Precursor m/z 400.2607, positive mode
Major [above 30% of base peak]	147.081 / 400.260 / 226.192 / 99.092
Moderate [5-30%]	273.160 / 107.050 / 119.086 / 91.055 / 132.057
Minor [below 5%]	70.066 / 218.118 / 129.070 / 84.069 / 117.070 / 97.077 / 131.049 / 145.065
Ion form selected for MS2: [M+H]+
What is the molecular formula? C23H33N3O3
Which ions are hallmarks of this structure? 91.055 = benzyl/tropylium
Which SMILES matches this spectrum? O=C(CN1CCN(C(=O)C2CCCc3c(O)cccc32)CC1)NC1CCCCC1
Instrument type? Bruker timsTOF Pro 2
Which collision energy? stepped 20/40/60 eV
CCS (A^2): 209.7
